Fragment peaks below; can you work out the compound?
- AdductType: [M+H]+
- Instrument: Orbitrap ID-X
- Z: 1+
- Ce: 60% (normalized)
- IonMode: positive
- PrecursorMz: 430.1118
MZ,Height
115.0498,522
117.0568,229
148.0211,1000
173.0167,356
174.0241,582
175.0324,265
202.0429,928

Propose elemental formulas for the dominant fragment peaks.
175.0324 C9H7N2S+; 173.0167 C9H5N2S+; 115.0498 C4H7N2O2+
Formula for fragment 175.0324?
C9H7N2S+
Which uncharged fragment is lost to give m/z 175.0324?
C9H13N5O2S
Formula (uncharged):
C18H19N7O2S2
Detected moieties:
amide; urea; thioether; benzene ring
Structure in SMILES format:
CNC(=O)NC(=O)CSc1nnc(CSc2ccc(C)nn2)n1-c1ccccc1
